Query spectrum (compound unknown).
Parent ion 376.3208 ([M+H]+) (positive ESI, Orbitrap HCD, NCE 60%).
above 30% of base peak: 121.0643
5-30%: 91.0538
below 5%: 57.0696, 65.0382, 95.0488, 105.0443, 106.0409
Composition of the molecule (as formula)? C24H41NO2
Functional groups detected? amide, methoxy, benzene ring, long alkyl chain
Name: N-(3-Methoxybenzyl)palmitamide
Structure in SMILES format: CCCCCCCCCCCCCCCC(=O)NCc1cccc(OC)c1
Natural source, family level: Brassicaceae
